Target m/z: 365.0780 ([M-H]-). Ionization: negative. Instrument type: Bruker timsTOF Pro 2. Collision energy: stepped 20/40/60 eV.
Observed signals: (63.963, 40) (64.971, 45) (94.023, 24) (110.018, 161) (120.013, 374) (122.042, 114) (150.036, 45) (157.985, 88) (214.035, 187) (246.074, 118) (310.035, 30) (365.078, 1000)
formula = C17H16F2N2O3S
fragments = 310.035 C14H10F2NO3S-; 246.074 C14H10F2NO-; 214.035 C9H9FNO2S-; 157.985 C6H3FO2S-; 150.036 C8H5FNO-; 120.013 C3H6NO2S-; 64.971 HO2S-; 63.963 O2S-
smiles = O=C(NCc1ccc(F)cc1)c1ccc(F)c(S(=O)(=O)N2CCC2)c1
